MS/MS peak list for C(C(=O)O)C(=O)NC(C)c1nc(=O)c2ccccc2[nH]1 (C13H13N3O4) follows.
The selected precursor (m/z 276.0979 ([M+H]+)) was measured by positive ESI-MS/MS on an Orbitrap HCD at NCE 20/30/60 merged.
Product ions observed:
44.049 94 C2H6N+
54.034 31 C3H4N+
68.997 25 C3HO2+
92.049 82
120.044 91
130.065 172
132.044 42
147.055 541 C8H7N2O+
155.060 98 C10H7N2+
173.071 999 C10H9N2O+
190.098 848 C10H12N3O+
214.098 148 C12H12N3O+
216.077 451 C11H10N3O2+
232.108 243 C12H14N3O2+
258.088 653 C13H12N3O3+
276.098 283 C13H14N3O4+
